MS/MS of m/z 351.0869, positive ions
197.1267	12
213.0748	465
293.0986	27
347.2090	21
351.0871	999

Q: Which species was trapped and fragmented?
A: [M+Na]+
Q: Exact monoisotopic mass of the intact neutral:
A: 328.0972
Q: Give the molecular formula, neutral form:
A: C16H13FN4O3
Q: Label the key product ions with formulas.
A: 213.0748 C9H10N4NaO+
Q: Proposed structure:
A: O=C(NCCc1noc(-c2ccccn2)n1)c1cc(F)ccc1O
Q: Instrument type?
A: Bruker timsTOF Pro 2
Q: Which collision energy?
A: stepped 20/40/60 eV
Q: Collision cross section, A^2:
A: 245.3
